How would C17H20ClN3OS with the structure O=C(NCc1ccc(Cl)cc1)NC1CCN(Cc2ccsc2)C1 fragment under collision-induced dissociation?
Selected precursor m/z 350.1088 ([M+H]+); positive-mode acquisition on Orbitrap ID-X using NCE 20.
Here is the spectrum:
86.096,3 | 97.011,10 | 183.095,100 | 209.074,5 | 350.108,52
